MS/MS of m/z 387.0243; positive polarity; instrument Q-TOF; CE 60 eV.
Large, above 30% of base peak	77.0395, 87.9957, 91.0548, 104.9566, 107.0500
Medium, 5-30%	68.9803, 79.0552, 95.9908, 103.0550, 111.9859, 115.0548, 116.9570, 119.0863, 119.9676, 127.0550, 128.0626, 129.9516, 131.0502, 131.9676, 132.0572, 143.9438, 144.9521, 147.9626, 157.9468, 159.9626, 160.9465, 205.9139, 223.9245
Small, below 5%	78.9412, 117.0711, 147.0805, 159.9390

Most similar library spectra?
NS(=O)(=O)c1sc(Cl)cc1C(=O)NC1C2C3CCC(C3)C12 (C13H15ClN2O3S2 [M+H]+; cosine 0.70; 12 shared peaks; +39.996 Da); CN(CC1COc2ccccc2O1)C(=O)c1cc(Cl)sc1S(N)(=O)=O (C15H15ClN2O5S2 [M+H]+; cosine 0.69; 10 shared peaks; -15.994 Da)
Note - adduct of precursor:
[M+H]+
Neutral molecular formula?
C15H15ClN2O4S2
Fragment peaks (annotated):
223.9245 C5H3ClNO3S2+, 131.9676 C4H3ClNS+, 131.0502 C9H7O+, 128.0626 C10H8+, 107.0500 C7H7O+, 91.0548 C7H7+, 79.0552 C6H7+, 77.0395 C6H5+
Which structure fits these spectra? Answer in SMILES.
NS(=O)(=O)c1sc(Cl)cc1C(=O)N1CC(COc2ccccc2)C1
Which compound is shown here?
5-chloro-3-[3-(phenoxymethyl)azetidine-1-carbonyl]thiophene-2-sulfonamide
